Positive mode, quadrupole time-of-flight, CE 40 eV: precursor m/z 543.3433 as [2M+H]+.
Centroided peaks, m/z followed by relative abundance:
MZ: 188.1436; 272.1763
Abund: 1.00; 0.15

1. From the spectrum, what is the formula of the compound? C16H21N3O
2. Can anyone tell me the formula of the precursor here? C32H43N6O2+
3. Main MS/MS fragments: 272.1763 C16H22N3O+, 188.1436 C13H18N+
4. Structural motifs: aniline nitrogen; benzene ring
5. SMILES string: Cc1nnc(CN2CCCc3cc(C(C)C)ccc32)o1
